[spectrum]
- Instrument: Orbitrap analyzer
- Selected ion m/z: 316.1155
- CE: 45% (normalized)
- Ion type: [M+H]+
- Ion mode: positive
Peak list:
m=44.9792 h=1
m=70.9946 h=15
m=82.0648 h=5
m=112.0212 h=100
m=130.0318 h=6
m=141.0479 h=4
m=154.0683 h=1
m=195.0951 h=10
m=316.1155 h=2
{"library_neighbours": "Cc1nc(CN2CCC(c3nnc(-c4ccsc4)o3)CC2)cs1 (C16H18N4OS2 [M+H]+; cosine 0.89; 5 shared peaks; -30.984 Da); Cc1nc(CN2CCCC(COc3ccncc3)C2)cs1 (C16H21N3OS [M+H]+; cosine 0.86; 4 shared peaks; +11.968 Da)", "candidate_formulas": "C10H22NO8P (-0.3 ppm), C13H21N3O2S2 (+2.2 ppm), C9H17F3N5O2P (+3.3 ppm), C11H18N5O4P (-4.5 ppm), C8H22ClN7S2 (+5.0 ppm); 28 CHNOPSFCl formulas within 5 ppm", "formula": "C13H21N3O2S2", "precursor_ion": "C13H22N3O2S2+", "smiles": "n1c(CN2CCC(NS(=O)(=O)C3CC3)CC2)csc1C"}
